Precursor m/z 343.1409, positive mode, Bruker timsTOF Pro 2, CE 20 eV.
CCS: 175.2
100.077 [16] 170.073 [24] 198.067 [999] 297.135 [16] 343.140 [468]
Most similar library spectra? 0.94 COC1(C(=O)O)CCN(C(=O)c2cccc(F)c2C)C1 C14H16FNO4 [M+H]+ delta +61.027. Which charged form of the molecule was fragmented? [M+H]+. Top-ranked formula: C17H18N4O4. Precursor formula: C17H19N4O4+. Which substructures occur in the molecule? carboxylic acid, amide, methoxy, aniline nitrogen, benzene ring, pyrrolidine. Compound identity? 3-methoxy-1-{3-[(pyrazin-2-yl)amino]benzoyl}pyrrolidine-3-carboxylic acid. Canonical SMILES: COC1(C(=O)O)CCN(C(=O)c2cccc(Nc3cnccn3)c2)C1.
